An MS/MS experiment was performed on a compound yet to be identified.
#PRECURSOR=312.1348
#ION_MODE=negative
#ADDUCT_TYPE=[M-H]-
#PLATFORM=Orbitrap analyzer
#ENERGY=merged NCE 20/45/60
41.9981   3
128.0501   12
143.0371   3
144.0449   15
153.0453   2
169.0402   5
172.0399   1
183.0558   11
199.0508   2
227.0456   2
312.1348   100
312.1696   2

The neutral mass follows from [M-H]- as 312.1348 + 1.0073 = 313.1421 Da.
Searched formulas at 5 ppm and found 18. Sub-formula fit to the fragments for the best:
C17H19N3O3 -1.8 ppm, 100%
C8H21FN7O3P -2.2 ppm, 100%
C10H16FN9O2 +3.1 ppm, 85%
Tie-break: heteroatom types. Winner C17H19N3O3 (-1.8 ppm, RDBE 10); runner-up C8H21FN7O3P needs more element kinds.
Consistent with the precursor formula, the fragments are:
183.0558 C11H7N2O-, loss of C6H11NO2
169.0402 C10H5N2O-, loss of C7H13NO2
144.0449 C9H6NO-, loss of C8H12N2O2
128.0501 C9H6N-, loss of C8H12N2O3
41.9981 CNO-, loss of C16H18N2O2; cyanate
Fragment-to-structure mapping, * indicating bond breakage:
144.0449 *c1c[nH]c2ccccc2c1=O
Matched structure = 4-hydroxy-N-[2-(3-methylpyrrolidin-1-yl)-2-oxoethyl]quinoline-3-carboxamide, C17H19N3O3, CC1CCN(C(=O)CNC(=O)c2c[nH]c3ccccc3c2=O)C1
